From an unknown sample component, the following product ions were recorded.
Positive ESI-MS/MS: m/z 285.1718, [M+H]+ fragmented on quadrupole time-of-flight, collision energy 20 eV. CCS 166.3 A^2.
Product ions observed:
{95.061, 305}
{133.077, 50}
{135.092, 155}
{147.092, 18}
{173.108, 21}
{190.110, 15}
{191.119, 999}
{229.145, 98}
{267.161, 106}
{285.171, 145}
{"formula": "C16H20N4O", "smiles": "n1[nH]cc(C)c1CN1CC(C)C(=O)N(C)c2ccccc21", "name": "1,3-dimethyl-5-[(4-methyl-1H-pyrazol-3-yl)methyl]-2,3,4,5-tetrahydro-1H-1,5-benzodiazepin-2-one"}
